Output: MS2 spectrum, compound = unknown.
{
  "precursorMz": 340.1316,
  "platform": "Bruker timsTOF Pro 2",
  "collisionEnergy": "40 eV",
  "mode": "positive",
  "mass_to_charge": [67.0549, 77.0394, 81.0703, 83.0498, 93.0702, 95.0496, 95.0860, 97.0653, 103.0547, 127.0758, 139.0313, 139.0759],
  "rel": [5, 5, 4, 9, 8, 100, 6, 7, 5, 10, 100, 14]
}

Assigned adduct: [M+H]+. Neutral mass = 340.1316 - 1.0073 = 339.1243 Da.
Accurate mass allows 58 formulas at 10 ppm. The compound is C17H22ClNO4 (+1.7 ppm, 7 rings plus double bonds).
What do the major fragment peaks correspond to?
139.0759 C8H11O2+, loss of C9H12ClNO2
139.0313 C8H8Cl+, loss of C9H15NO4
127.0758 C7H11O2+, loss of C10H12ClNO2
97.0653 C6H9O+, loss of C11H14ClNO3
95.0860 C7H11+, loss of C10H12ClNO4
95.0496 C6H7O+, loss of C11H16ClNO3
93.0702 C7H9+, loss of C10H14ClNO4
83.0498 C5H7O+, loss of C12H16ClNO3
67.0549 C5H7+, loss of C12H16ClNO4
Observed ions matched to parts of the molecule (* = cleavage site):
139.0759 *CC(C(*)=O)C1CCOCC1
139.0313 *Cc1cccc(C)c1Cl
127.0758 *C(=O)C(*)C1CCOCC1
97.0653 *C(*)C1CCOCC1
In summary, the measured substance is Cc1cccc(CC(=O)NCC(C(=O)O)C2CCOCC2)c1Cl, of composition C17H22ClNO4.
